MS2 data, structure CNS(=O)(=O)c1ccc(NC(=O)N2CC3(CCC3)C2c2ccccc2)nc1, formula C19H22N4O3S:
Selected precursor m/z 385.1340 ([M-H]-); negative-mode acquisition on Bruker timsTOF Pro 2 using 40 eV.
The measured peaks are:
m/e,rel_int
119.025,42
134.073,68
148.052,190
172.114,36
186.035,56
198.034,225
210.104,239
212.013,999
241.042,36
274.066,290
291.138,112
385.132,130
CCS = 276.4
